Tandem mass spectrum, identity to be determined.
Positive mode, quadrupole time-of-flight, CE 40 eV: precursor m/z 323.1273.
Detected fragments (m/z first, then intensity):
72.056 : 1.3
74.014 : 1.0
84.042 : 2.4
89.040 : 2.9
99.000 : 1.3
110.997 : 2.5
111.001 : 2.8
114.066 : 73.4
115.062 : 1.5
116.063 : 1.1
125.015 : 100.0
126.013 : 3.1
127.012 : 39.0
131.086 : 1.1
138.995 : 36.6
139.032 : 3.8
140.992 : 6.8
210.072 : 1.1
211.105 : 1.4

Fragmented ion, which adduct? [M+H]+. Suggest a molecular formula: C15H19ClN4O2. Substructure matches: urea, benzene ring, aryl chloride. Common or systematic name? 1-[2-(2-chlorophenyl)-2-methylpropyl]-3-[(5-methyl-1,2,4-oxadiazol-3-yl)methyl]urea. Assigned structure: Cc1nc(CNC(=O)NCC(C)(C)c2ccccc2Cl)no1.
